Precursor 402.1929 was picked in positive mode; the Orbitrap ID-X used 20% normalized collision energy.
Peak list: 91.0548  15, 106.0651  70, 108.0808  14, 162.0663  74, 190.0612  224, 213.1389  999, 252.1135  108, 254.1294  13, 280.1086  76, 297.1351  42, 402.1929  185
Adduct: [M+H]+
Formula: C23H23N5O2
Smiles: Cc1nc2cc[nH]n2c(=O)c1CC(=O)N(Cc1ccccc1)C(C)c1ccccn1
